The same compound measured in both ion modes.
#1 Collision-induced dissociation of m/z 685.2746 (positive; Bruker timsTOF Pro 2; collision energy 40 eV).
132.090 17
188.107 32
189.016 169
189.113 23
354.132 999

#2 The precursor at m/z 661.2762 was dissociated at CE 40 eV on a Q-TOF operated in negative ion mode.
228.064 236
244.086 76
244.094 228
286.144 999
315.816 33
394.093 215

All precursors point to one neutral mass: 331.1427 from 685.2746 as [2M+Na]+, 331.1417 from 661.2762 as [2M-H]-.
Formula: C18H21NO5
Fragments: from the [2M-H]- precursor, 286.144 C17H20NO3-
Smiles: Cc1coc(CC(=O)O)c1C(=O)N(C)c1ccc(OC(C)C)cc1
